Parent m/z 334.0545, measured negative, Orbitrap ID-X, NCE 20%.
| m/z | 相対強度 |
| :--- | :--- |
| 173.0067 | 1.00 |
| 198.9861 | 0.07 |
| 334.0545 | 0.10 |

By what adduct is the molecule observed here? [M-H]-. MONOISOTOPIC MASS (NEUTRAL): 335.0628. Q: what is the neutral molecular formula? C16H14FNO4S. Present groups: amide; sulfone; ketone; benzene ring; aryl fluoride. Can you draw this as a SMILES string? CC(=O)c1cccc(NC(=O)CS(=O)(=O)c2ccc(F)cc2)c1.
